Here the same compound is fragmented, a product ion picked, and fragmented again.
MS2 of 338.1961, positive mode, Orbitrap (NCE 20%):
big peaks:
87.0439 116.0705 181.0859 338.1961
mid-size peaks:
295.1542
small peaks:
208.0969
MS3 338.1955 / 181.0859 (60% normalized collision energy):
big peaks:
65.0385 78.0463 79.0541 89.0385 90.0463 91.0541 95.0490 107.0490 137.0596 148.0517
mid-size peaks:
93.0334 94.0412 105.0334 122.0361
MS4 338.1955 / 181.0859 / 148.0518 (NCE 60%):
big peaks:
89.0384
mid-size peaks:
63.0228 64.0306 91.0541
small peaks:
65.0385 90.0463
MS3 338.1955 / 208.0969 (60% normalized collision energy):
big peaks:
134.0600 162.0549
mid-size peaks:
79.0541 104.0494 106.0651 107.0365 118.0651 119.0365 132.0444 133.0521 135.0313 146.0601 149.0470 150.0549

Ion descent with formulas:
C18H28NO5+, minus C8H15NO2 gives C10H13O3+, minus CH5O gives C9H8O2+
C18H28NO5+, minus C7H14O2 gives C11H14NO3+
Question: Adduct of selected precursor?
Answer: [M+H]+
Question: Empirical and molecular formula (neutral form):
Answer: C18H27NO5
Question: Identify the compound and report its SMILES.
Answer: C1CC2(OCCO2)C(C)(C)C(c2cc(OC)c(OC)c(OC)c2)N1
